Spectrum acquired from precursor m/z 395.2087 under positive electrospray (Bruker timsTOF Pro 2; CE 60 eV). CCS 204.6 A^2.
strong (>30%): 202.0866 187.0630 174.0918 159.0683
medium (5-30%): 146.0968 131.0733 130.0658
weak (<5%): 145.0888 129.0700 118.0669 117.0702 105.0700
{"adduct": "[M+H]+", "formula": "C22H26N4O3", "name": "1,3,3-trimethyl-N-{[6-(morpholin-4-yl)pyridin-2-yl]methyl}-2-oxo-2,3-dihydro-1H-indole-5-carboxamide", "smiles": "CN1C(=O)C(C)(C)c2cc(C(=O)NCc3cccc(N4CCOCC4)n3)ccc21"}
